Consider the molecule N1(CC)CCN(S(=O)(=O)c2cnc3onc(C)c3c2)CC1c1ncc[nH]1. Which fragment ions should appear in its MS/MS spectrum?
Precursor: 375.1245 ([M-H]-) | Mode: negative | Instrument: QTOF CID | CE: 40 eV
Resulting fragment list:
133.041 999 C7H5N2O-
136.088 852 C7H10N3-
212.014 712
197.003 665 C7H5N2O3S-
209.998 662 C7H4N3O3S-
181.979 538
118.017 498
106.029 394
142.041 353
121.041 344 C6H5N2O-
122.025 270
94.030 270
179.130 259 C9H15N4-
135.056 244 C7H7N2O-
186.067 215
185.059 196
211.063 181
284.152 159
132.033 155
169.991 144
CCS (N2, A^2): 178.9
